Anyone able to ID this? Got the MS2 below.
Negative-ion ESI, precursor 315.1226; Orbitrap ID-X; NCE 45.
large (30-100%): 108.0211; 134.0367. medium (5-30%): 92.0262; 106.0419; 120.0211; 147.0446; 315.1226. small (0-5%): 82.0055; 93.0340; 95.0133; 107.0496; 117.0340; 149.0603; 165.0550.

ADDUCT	[M-H]-
PRECURSOR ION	C18H19O5-
FRAGMENTS	147.0446 C9H7O2-; 134.0367 C8H6O2-; 120.0211 C7H4O2-; 106.0419 C7H6O-; 92.0262 C6H4O-
FORMULA	C18H20O5
RDBE	9
CLASS	Chalcones and dihydrochalcones
SMILES	COc1cc(OC)c(CCC(=O)c2ccc(O)cc2)c(OC)c1
NAME	Loureirin B
